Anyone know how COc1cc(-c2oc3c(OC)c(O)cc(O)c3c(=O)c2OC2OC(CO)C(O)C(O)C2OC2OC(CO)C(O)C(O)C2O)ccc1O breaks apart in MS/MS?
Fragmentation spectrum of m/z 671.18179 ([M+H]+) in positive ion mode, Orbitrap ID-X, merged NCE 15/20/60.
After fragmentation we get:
(347.07603, 1000); (332.05257, 404); (85.02796, 68); (301.03439, 62); (145.04914, 39); (300.02649, 27); (97.02798, 25); (289.03433, 24); (69.03310, 24); (315.04996, 22); (509.12924, 21)
